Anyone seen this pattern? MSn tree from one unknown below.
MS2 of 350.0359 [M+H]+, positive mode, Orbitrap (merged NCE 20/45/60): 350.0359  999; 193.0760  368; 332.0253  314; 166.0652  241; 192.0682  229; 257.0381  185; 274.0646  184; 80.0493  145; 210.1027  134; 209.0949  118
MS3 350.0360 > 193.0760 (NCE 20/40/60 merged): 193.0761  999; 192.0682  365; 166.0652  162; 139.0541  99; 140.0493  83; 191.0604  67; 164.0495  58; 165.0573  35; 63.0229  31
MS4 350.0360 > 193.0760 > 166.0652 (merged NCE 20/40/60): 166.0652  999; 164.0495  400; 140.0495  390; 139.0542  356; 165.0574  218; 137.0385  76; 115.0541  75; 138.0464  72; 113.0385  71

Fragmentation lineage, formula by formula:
C15H13ClN3O3S+ -(C2H4ClNO3S)-> C13H9N2+ -(CHN)-> C12H8N+
Write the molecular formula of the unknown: C15H12ClN3O3S. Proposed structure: O=C(CCl)Nc1cccc(NC2=NS(=O)(=O)c3ccccc32)c1.
